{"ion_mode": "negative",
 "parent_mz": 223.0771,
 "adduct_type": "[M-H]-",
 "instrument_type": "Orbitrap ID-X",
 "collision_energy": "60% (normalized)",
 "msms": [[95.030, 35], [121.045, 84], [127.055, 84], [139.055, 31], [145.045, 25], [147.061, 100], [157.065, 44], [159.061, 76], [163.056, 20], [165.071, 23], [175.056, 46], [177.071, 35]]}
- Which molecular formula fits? C12H13FO3
- Structure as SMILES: O=C(O)C1(c2ccc(F)cc2)CCOCC1
